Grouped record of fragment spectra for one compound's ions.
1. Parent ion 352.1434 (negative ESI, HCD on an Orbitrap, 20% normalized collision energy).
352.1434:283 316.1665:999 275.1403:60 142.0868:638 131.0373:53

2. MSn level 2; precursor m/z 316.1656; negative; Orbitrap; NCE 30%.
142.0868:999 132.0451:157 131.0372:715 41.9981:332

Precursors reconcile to 317.1740 from 352.1434 as [M+Cl]-; 317.1729 from 316.1656 as [M-H]-.
{"formula": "C17H23N3O3", "fragments": "from the [M-H]- precursor, 142.0868 C7H12NO2-; 41.9981 CNO-", "smiles": "Cc1noc(-c2ccccc2)c1NC(=O)NC(C)(C)C(C)(C)O", "name": "3-(3-hydroxy-2,3-dimethylbutan-2-yl)-1-(3-methyl-5-phenyl-1,2-oxazol-4-yl)urea"}
